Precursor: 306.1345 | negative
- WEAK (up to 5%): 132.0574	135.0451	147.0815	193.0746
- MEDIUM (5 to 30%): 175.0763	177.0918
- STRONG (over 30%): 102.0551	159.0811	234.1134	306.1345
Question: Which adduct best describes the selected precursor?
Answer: [M-H]-
Question: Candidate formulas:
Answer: C16H21NO5 (-0.6 ppm), C9H18FN7O4 (+4.4 ppm), C12H22F5NS (+8.0 ppm); 24 CHNOPSFCl formulas within 10 ppm
Question: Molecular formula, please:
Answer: C16H21NO5
Question: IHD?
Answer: 7
Question: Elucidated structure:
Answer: CN(CCC(=O)O)C(=O)CCc1ccc2c(c1)OCCCO2
Question: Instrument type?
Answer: Bruker timsTOF Pro 2
Question: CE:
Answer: 20/40/60 eV combined
Question: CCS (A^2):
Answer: 178.9
